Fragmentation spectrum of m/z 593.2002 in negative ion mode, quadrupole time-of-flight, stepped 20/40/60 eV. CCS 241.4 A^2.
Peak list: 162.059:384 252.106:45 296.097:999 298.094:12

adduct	[2M-H]-
formula	C14H19NO4S
precursor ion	C28H37N2O8S2-
fragments	296.097 C14H18NO4S-, 252.106 C13H18NO2S-, 162.059 C6H12NO2S-
smiles	CC(C)C1(S(=O)(=O)NCc2cccc(C(=O)O)c2)CC1
